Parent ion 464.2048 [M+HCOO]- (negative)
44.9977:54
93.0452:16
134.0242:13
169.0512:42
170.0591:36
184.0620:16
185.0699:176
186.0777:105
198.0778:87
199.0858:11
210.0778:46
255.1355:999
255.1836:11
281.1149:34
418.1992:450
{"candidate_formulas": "C22H25N7O2 (-0.9 ppm), C15H30FN9S2 (+3.9 ppm), C20H30N5O3P (-4.8 ppm); 58 CHNOPSFCl formulas within 5 ppm", "formula": "C22H25N7O2", "precursor_ion": "C23H26N7O4-", "fragments": "418.1992 C22H24N7O2-; 281.1149 C14H13N6O-", "smiles": "CCOc1ccccc1NC(=O)N1CCN(c2ccc(Nc3cccnc3)nn2)CC1", "instrument": "Orbitrap ID-X", "collision_energy": "stepped or merged NCE 15/20/60"}
